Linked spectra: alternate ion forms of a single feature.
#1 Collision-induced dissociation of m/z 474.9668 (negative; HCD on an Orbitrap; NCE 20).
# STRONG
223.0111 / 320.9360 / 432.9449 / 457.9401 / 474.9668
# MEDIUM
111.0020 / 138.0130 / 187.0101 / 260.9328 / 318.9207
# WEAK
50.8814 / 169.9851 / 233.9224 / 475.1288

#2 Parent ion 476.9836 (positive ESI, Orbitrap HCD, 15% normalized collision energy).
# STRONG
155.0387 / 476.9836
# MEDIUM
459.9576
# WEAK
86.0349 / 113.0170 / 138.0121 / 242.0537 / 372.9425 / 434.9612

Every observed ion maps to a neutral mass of 475.9741 from 474.9668 as [M-H]-, 475.9763 from 476.9836 as [M+H]+.
{"formula": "C14H17BrN6O2S3", "fragments": "from the [M-H]- precursor, 457.9401 C14H13BrN5O2S3-; 320.9360 C9H10BrN2O2S2-; 318.9207 C9H8BrN2O2S2-; 138.0130 C5H4N3S-; 111.0020 C4H3N2S-", "name": "Ebrotidine", "smiles": "NC(N)=Nc1nc(CSCCN=CNS(=O)(=O)c2ccc(Br)cc2)cs1"}
